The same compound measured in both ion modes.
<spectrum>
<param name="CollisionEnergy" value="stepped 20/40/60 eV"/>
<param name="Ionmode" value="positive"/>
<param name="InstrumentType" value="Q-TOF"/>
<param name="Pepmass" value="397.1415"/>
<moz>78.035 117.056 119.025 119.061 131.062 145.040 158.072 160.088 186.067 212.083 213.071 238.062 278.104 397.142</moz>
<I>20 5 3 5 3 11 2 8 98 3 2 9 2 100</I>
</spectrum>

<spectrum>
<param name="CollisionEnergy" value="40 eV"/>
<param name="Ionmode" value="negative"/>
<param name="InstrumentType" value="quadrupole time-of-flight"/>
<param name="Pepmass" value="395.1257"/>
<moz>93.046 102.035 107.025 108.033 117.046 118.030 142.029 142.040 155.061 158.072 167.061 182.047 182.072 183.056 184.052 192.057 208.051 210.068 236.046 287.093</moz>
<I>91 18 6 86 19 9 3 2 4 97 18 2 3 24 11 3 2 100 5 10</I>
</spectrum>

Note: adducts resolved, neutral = 396.1342 from 397.1415 as [M+H]+, 396.1330 from 395.1257 as [M-H]-.
What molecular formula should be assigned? C22H16N6O2
Write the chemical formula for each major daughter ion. from the [M-H]- precursor, 210.068 C12H8N3O-, 183.056 C11H7N2O-, 158.072 C9H8N3-, 102.035 C7H4N-, 93.046 C5H5N2-
Molecule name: N-[6-(3-cyanophenoxy)pyridin-3-yl]-5-methyl-1-(pyridin-2-yl)-1H-pyrazole-4-carboxamide
What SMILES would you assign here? Cc1c(C(=O)Nc2ccc(Oc3cccc(C#N)c3)nc2)cnn1-c1ccccn1
